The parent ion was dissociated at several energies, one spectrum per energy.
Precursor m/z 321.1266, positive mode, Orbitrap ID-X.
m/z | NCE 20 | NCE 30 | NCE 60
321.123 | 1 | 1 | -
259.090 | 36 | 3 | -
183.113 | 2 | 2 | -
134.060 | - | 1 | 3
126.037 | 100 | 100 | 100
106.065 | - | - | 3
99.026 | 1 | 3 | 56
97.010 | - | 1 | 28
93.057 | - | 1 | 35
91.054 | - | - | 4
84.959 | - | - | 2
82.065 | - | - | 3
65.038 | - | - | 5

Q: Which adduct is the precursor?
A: [M+H]+
Q: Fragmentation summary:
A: 259.090 C14H15N2OS+, 126.037 C6H8NS+, 99.026 C5H7S+, 97.010 C5H5S+, 93.057 C6H7N+
Q: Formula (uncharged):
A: C16H20N2O3S
Q: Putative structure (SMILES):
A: Cc1ccccc1NC(=O)NCC(OCCO)c1cccs1
